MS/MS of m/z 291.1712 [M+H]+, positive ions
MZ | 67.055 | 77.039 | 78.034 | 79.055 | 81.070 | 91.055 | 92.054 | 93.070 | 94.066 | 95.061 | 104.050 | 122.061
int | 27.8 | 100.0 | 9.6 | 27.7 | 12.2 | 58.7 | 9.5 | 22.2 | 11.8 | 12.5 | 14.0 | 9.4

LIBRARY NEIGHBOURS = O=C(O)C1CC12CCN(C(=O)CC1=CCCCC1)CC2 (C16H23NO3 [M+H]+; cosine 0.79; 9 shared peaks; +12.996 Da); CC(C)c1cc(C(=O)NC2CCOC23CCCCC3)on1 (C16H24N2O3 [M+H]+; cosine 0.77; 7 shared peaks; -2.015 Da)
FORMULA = C16H22N2O3
FRAGMENTS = 93.070 C7H9+; 91.055 C7H7+; 79.055 C6H7+; 77.039 C6H5+; 67.055 C5H7+
SMILES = C=CC1OCCC1c1noc(CC2CCC3(CCC3)O2)n1
INSTRUMENT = Bruker timsTOF Pro 2
COLLISION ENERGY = 60 eV
